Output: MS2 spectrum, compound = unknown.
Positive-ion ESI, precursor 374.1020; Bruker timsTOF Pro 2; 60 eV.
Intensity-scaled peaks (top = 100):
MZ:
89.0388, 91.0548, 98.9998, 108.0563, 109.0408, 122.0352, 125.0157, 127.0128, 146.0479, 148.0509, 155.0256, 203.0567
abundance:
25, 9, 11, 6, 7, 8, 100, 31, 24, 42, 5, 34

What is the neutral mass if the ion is [M+H]+? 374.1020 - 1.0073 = 373.0947 Da.
Mass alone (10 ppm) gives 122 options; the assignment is C17H16ClN5O3, error +1.5 ppm, RDBE 12.
Reading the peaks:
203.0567 C9H7N4O2+, loss of C8H10ClNO
125.0157 C7H6Cl+, loss of C10H11N5O3; chlorobenzyl
122.0352 C5H4N3O+, loss of C12H13ClN2O2
108.0563 C5H6N3+, loss of C12H11ClN2O3
98.9998 C5H4Cl+, loss of C12H13N5O3
91.0548 C7H7+, loss of C10H10ClN5O3; benzyl/tropylium
89.0388 C7H5+, loss of C10H12ClN5O3
Assign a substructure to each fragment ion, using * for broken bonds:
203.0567 *C(=O)c1cnn(-c2ccc(=O)[nH]n2)c1C
125.0157 *Cc1cc(Cl)ccc1*
122.0352 *NC(=O)c1cnn(*)c1C
On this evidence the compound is N-[(5-chloro-2-methoxyphenyl)methyl]-5-methyl-1-(6-oxo-1,6-dihydropyridazin-3-yl)-1H-pyrazole-4-carboxamide (C17H16ClN5O3), SMILES COc1ccc(Cl)cc1CNC(=O)c1cnn(-c2ccc(=O)[nH]n2)c1C.
